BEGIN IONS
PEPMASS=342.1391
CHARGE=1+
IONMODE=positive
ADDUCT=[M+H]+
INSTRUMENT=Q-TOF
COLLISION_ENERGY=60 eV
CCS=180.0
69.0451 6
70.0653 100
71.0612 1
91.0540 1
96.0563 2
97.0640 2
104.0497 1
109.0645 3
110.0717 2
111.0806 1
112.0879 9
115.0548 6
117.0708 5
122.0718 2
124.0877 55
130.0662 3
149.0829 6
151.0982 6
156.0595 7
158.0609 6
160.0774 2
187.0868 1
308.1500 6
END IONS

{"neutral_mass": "341.1310", "fragments": "156.0595 C6H10N3S+; 124.0877 C6H10N3+; 112.0879 C5H10N3+", "formula": "C17H19N5OS", "rdbe": "11", "smiles": "CCc1nnc(CSc2nc(=O)c(C)c(-c3ccccc3)[nH]2)n1C", "name": "2-{[(5-ethyl-4-methyl-4H-1,2,4-triazol-3-yl)methyl]sulfanyl}-5-methyl-6-phenyl-1,4-dihydropyrimidin-4-one"}
